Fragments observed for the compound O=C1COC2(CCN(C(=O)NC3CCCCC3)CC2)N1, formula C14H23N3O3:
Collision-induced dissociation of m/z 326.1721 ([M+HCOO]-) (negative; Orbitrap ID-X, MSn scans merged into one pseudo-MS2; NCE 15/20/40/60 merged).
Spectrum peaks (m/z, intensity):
40.0191 39
41.9983 37
44.9977 516
52.0191 74
68.0505 415
96.0454 525
97.0771 134
98.0247 44
108.0454 62
126.0560 306
155.0824 999
280.1659 789
